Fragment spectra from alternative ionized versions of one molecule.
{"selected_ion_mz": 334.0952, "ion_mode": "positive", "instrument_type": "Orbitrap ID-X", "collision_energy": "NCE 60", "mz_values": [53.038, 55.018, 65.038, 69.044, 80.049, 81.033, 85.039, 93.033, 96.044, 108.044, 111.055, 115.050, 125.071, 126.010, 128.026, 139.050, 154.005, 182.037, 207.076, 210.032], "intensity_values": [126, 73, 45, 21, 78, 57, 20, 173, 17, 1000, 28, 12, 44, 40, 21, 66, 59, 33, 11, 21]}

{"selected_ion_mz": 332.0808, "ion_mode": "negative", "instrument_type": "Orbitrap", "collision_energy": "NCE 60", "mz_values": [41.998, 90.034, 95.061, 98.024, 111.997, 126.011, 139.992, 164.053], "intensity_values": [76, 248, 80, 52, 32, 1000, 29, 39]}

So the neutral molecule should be 333.0879 from 334.0952 as [M+H]+, 333.0881 from 332.0808 as [M-H]-.
- Molecular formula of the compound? C16H16ClN3O3
- What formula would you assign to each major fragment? from the [M-H]- precursor, 98.024 C4H4NO2-, 95.061 C5H7N2-, 41.998 CNO-
- Best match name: N-(2-chlorophenyl)-4-{2-[1-(2-furyl)ethylidene]hydrazino}-4-oxobutanamide
- What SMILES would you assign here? CC(=NNC(=O)CCC(=O)Nc1ccccc1Cl)c1ccco1
